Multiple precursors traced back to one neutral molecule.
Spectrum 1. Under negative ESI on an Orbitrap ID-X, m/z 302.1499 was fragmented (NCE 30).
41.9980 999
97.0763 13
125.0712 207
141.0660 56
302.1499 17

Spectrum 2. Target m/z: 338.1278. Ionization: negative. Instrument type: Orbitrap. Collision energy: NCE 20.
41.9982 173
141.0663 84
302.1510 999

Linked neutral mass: 303.1572 from 302.1499 as [M-H]-, 303.1584 from 338.1278 as [M+Cl]-
{"formula": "C16H21N3O3", "fragments": "from the [M-H]- precursor, 41.9980 CNO-", "smiles": "CCCCC(=O)Nc1nonc1-c1ccc(OCC)c(C)c1", "name": "N-[4-(4-ethoxy-3-methylphenyl)-1,2,5-oxadiazol-3-yl]pentanamide"}
